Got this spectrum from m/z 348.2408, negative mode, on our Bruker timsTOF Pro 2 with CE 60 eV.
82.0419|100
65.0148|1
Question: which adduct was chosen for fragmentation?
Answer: [M-H]-
Question: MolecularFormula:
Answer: C18H31N5O2
Question: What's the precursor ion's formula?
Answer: C18H30N5O2-
Question: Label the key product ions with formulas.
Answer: 82.0419 C3H4N3-
Question: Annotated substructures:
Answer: tertiary amine, urea, piperidine, pyrazole
Question: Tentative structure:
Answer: CC(C)(C)n1nccc1NC(=O)NC1CCN(CC2CCOC2)CC1
Question: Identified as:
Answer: 3-(1-tert-butyl-1H-pyrazol-5-yl)-1-{1-[(oxolan-3-yl)methyl]piperidin-4-yl}urea
